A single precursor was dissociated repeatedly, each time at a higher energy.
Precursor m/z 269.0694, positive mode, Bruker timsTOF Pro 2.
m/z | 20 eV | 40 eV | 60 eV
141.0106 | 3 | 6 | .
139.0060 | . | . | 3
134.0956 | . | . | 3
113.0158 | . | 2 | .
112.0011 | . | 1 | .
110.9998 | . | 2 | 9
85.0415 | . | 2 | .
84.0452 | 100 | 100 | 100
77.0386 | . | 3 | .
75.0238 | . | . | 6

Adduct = [M+H]+
Formula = C12H13ClN2O3
Smiles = O=C1CC(NC(=O)COc2ccc(Cl)cc2)CN1
